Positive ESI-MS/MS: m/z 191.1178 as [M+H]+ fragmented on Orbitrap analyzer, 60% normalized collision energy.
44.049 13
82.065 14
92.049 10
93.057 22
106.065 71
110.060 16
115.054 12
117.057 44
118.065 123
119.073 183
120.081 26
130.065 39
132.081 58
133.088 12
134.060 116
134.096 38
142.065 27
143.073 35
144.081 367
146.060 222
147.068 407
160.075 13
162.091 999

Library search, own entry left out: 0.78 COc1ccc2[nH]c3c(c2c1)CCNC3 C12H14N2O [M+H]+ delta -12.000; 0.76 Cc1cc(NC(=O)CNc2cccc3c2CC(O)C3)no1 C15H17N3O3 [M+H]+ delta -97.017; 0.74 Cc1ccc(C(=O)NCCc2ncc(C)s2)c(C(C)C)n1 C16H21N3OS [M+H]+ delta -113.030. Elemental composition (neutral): C11H14N2O. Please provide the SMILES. c1cnc2c(c1)COC21CCNCC1.
